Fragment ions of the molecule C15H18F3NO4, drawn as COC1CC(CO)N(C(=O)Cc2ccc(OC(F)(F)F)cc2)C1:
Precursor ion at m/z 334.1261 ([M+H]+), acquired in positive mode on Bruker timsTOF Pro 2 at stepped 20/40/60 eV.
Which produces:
80.0507   3, 82.0664   15 [C5H8N+], 100.0767   23 [C5H10NO+], 109.0459   13, 114.0922   10 [C6H12NO+], 132.1028   77 [C6H14NO2+], 175.0374   80 [C8H6F3O+], 302.1003   4 [C14H15F3NO3+], 316.1171   11 [C15H17F3NO3+], 334.1276   100 [C15H19F3NO4+]
